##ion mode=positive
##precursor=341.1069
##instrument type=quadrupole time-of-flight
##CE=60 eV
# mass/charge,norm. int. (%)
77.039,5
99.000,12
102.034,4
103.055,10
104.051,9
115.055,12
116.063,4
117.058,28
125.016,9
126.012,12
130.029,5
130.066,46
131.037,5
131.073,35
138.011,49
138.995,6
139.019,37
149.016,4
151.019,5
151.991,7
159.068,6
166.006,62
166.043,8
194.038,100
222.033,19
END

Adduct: [M+H]+
Neutral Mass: 340.0990
Precursor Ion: C16H19ClFN2O3+
Formula: C16H18ClFN2O3
Rdbe: 8
Smiles: O=C1CCCN1c1ccc(Cl)c(C(=O)N2CC(F)CC2CO)c1
Name: 1-{4-chloro-3-[(2S,4S)-4-fluoro-2-(hydroxymethyl)pyrrolidine-1-carbonyl]phenyl}pyrrolidin-2-one
